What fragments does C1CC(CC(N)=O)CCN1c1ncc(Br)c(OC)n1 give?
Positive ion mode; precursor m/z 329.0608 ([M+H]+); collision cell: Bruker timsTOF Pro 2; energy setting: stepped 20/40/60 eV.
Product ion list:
**dominant [> 30 %]** 268.0087 [C10H11BrN3O+], 312.0346 [C12H15BrN3O2+], 329.0610 [C12H18BrN4O2+]
**intermediate [5–30 %]** 121.0769 [C7H9N2+], 186.9511 [C5H4BrN2O+]
